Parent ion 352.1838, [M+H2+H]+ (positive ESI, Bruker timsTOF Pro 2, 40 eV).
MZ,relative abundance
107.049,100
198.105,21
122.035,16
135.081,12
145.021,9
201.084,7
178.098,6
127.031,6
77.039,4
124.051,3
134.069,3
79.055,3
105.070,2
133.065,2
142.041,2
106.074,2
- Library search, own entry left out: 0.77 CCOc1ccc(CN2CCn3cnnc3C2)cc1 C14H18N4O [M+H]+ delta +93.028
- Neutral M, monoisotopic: 349.1602
- Empirical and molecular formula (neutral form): C18H21F2N3O2
- Diagnostic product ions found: 77.039 = phenyl
- Rings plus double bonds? 9
- Structure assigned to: 5-(difluoromethyl)-N-(3,4-dihydro-2H-1-benzopyran-4-yl)-1-(2-methylpropyl)-1H-pyrazole-4-carboxamide
- Canonical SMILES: CC(C)Cn1ncc(C(=O)NC2CCOc3ccccc32)c1C(F)F
